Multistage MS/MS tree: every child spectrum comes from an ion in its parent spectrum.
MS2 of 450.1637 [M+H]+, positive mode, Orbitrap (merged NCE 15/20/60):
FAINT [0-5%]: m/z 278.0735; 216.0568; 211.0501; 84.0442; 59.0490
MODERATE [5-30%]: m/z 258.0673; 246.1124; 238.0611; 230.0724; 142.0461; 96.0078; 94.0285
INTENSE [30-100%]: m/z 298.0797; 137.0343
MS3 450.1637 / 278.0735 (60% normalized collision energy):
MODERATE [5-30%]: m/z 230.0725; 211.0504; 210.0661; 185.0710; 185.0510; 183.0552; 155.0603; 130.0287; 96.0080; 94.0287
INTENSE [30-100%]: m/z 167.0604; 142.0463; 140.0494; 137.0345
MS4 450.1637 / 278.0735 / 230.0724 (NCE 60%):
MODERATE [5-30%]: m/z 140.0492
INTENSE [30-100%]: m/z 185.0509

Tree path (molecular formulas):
C22H23F3N3O4+, minus C9H13FO2 gives C13H10F2N3O2+
1. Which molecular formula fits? C22H22F3N3O4
2. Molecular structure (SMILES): COCCOc1ccc(C2NC(=O)NC(C)=C2C(=O)Nc2ccccc2C(F)(F)F)cc1
